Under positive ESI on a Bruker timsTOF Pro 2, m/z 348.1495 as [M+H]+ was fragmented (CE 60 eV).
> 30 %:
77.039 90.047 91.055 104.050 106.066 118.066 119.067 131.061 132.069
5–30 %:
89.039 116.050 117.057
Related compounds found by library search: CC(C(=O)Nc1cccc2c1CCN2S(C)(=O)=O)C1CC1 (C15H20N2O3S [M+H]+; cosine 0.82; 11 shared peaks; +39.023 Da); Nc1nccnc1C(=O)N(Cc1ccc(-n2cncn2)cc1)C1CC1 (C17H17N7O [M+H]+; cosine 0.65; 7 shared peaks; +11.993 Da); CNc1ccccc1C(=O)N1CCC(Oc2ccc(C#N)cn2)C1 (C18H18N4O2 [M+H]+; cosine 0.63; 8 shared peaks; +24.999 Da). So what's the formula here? C16H21N5O2S. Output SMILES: O=C(Cn1cnnn1)Nc1cccc(CS(=O)C2CCCCC2)c1.
